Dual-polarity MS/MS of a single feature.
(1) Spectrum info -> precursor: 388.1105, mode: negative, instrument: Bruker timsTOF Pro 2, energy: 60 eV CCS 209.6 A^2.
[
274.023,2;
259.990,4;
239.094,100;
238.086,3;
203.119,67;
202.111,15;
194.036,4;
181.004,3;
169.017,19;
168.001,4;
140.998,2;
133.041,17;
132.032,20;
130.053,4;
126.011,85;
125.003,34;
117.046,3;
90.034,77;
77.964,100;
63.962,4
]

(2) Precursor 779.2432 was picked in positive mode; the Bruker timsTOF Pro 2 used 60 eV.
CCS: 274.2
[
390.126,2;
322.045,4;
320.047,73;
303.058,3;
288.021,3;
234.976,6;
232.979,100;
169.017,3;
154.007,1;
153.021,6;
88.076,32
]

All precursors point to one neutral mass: 389.1178 from 388.1105 as [M-H]-; 389.1180 from 779.2432 as [2M+H]+.
FORMULA: C16H24ClN3O4S
FRAGMENTS: from the [2M+H]+ precursor, 153.021 C7H6ClN2+; 88.076 C4H10NO+
SMILES: N1(S(=O)(=O)Nc2ccc(C(=O)NC(C)(C)CC)c(Cl)c2)CC(OC)C1
